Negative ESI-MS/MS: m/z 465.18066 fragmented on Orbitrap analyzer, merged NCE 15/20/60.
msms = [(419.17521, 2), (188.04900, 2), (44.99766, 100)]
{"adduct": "[M+HCOO]-", "formula": "C20H28N4O4S", "precursor_ion": "C21H29N4O6S-", "smiles": "COc1ccccc1CNC(=O)C1CCN(S(=O)(=O)c2cn(C(C)C)cn2)CC1", "name": "N-[(2-METHOXYPHENYL)METHYL]-1-{[1-(PROPAN-2-YL)-1H-IMIDAZOL-4-YL]SULFONYL}PIPERIDINE-4-CARBOXAMIDE"}
